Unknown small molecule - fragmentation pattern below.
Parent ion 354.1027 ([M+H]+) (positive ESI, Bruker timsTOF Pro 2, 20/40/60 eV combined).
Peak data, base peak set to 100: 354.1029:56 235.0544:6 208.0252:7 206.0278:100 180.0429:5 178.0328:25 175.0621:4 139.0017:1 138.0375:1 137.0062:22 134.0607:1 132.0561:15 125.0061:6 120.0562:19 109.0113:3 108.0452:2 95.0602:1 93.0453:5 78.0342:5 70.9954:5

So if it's [M+H]+, the molecule itself is 354.1027 - 1.0073 = 353.0954 Da.
Elemental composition C17H15N5O2S (+2.2 ppm, RDBE 13), picked from 101 formulas within 10 ppm.
Reading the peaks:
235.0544 C11H11N2O2S+, loss of C6H5N3
206.0278 C10H8NO2S+, loss of C7H8N4
178.0328 C9H8NOS+, loss of C8H8N4O
175.0621 C8H7N4O+, loss of C9H9NOS
132.0561 C7H6N3+, loss of C10H10N2O2S
120.0562 C6H6N3+, loss of C11H10N2O2S
Cleaved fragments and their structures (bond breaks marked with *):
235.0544 *CNC(=O)c1sc(-c2ccc(C)o2)nc1C
206.0278 *C(=O)c1sc(-c2ccc(C)o2)nc1C
178.0328 *c1sc(-c2ccc(C)o2)nc1C
175.0621 *C(=O)NCc1nnc2ccccn12
Name: 4-methyl-2-(5-methylfuran-2-yl)-N-({[1,2,4]triazolo[4,3-a]pyridin-3-yl}methyl)-1,3-thiazole-5-carboxamide; Formula: C17H15N5O2S; SMILES: Cc1ccc(-c2nc(C)c(C(=O)NCc3nnc4ccccn34)s2)o1
Heads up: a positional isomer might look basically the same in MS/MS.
